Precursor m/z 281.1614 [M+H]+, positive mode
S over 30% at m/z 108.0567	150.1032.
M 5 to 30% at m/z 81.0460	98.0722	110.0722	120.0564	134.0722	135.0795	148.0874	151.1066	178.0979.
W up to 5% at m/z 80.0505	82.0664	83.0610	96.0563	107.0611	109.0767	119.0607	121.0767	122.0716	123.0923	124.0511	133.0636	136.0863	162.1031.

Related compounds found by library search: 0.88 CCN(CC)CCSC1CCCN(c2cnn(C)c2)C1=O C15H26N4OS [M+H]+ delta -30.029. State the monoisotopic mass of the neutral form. 280.1535. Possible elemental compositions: C13H20N4O3 (+2.1 ppm), C11H22F2N4S (+2.9 ppm), C12H25ClN2O3 (-4.5 ppm), C13H23ClF2N2 (+8.4 ppm), C10H24N4O3S (-10.0 ppm); 12 CHNOPSFCl formulas within 10 ppm. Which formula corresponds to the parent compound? C13H20N4O3. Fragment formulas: 178.0979 C9H12N3O+, 150.1032 C8H12N3+, 148.0874 C8H10N3+, 134.0722 C7H8N3+, 110.0722 C5H8N3+, 108.0567 C5H6N3+, 98.0722 C4H8N3+, 81.0460 C4H5N2+. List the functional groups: amide; lactam; pyrazole. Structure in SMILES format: CCOCC(=O)NC1CCCN(c2ccn(C)n2)C1=O. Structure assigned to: 2-ethoxy-N-[1-(1-methyl-1H-pyrazol-3-yl)-2-oxopiperidin-3-yl]acetamide. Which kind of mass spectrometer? Bruker timsTOF Pro 2. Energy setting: 60 eV. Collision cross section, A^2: 166.8.
